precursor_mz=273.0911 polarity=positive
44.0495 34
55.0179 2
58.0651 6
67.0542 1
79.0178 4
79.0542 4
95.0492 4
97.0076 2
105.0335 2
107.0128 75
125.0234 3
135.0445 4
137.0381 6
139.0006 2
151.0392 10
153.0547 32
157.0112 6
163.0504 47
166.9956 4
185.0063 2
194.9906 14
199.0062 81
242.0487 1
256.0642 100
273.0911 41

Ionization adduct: [M+H]+. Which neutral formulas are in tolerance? C19H12O2 (+0.3 ppm), C11H13F5O2 (+0.9 ppm), C11H22ClFS2 (+1.0 ppm), C11H16N2O4S (+2.7 ppm), C13H18Cl2N2 (-3.2 ppm); 21 CHNOPSFCl formulas within 5 ppm. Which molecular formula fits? C11H16N2O4S. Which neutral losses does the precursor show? H3N (ammonia) to 256.0642. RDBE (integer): 5. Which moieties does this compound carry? primary amine; sulfonamide; benzene ring. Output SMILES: CN(CCN)S(=O)(=O)c1ccc2c(c1)OCCO2. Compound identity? N-(2-aminoethyl)-N-methyl-2,3-dihydro-1,4-benzodioxine-6-sulfonamide. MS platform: Orbitrap ID-X. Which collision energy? NCE 20/30/60 merged.
